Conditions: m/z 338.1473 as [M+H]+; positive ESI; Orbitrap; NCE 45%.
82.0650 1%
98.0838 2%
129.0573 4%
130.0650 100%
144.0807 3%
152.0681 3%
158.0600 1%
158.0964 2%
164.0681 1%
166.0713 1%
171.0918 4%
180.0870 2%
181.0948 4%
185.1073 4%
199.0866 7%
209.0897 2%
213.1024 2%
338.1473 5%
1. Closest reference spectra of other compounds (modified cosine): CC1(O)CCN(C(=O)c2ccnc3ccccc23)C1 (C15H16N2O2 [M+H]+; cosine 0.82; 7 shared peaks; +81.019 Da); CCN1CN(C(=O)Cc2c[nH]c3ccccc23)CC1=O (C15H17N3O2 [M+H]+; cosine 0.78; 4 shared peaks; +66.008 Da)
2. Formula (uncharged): C17H18F3N3O
3. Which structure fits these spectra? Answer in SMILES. c1(C(=O)N2CCN(CC(F)(F)F)C(C)C2)ccnc2ccccc12
